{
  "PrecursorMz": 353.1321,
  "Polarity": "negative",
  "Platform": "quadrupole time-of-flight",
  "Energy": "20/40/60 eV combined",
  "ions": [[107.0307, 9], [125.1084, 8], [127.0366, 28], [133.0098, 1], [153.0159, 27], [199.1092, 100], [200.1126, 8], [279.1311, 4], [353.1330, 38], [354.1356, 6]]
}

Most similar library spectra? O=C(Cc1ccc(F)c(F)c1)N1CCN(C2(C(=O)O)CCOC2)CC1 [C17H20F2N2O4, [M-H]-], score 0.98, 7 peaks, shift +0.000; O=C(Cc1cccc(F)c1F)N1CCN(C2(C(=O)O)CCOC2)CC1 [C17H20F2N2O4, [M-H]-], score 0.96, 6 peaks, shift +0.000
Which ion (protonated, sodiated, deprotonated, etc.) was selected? [M-H]-
Suggest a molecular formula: C17H20F2N2O4
Which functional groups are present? carboxylic acid, amide, tertiary amine, benzene ring, piperazine, aryl fluoride
Structure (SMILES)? c1cc(F)cc(CC(=O)N2CCN(C3(C(=O)O)CCOC3)CC2)c1F
Proper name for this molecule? 3-{4-[2-(2,5-difluorophenyl)acetyl]piperazin-1-yl}oxolane-3-carboxylic acid
